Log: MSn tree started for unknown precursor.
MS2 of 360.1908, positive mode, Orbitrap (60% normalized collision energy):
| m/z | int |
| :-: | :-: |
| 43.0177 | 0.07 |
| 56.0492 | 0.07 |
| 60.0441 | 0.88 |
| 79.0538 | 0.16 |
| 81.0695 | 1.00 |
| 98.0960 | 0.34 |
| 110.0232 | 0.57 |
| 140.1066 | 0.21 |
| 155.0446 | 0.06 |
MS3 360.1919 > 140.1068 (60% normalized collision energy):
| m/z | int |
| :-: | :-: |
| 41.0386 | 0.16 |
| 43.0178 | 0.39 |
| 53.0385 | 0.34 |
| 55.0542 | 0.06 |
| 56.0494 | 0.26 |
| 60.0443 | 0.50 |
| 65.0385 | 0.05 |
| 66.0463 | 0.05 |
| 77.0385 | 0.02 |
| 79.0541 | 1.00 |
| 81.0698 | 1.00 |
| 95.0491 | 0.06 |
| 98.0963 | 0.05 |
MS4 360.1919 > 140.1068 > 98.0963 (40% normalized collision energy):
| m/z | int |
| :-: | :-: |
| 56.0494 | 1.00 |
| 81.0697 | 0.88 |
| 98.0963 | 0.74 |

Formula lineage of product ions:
C19H26N3O4+ -(C11H12N2O3)-> C8H14NO+ -(C2H2O)-> C6H12N+
Question: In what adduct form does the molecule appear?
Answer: [M+H]+
Question: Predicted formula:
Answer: C19H25N3O4
Question: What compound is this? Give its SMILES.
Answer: CC(=O)NC1CCC(NC(=O)CN2C(=O)C3C4C=CC(C4)C3C2=O)CC1
